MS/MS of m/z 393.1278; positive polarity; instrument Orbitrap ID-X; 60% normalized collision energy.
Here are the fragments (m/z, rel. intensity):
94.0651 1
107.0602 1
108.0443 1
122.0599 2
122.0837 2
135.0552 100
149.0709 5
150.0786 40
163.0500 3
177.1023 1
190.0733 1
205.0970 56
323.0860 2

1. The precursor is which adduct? [M+H]+
2. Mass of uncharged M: 392.1206
3. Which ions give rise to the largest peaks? 205.0970 C11H13N2O2+, 150.0786 C8H10N2O+, 135.0552 C7H7N2O+
4. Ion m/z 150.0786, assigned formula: C8H10N2O+
5. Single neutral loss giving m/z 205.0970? C8H9FO2S
6. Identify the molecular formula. C19H21FN2O4S
7. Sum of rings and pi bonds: 10
8. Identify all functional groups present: lactam, aniline nitrogen, sulfonamide, benzene ring, aryl fluoride
9. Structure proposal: Cc1cc(F)ccc1S(=O)(=O)Nc1ccc2c(c1)N(C)C(=O)C(C)(C)CO2
